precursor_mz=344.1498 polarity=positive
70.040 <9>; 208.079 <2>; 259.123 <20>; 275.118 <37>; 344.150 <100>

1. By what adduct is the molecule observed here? [M+H]+
2. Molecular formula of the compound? C20H17N5O
3. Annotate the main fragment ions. 275.118 C18H15N2O+; 259.123 C18H15N2+; 70.040 C2H4N3+
4. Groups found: amide, benzene ring, pyridine
5. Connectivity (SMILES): CCc1ccc(-c2cc(C(=O)Nn3cnnc3)c3ccccc3n2)cc1
6. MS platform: Orbitrap ID-X
7. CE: NCE 20
